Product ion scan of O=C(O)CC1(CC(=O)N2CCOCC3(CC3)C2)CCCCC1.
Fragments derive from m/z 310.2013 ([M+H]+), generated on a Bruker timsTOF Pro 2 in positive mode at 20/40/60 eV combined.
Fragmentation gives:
**over 30%** 292.191 / 123.081 / 208.134
**5 to 30%** 310.202 / 128.107 / 95.086 / 183.102 / 81.070
**up to 5%** 86.061 / 264.196 / 79.055 / 67.055 / 93.070 / 100.076 / 119.086 / 91.055
Collision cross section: 172.2
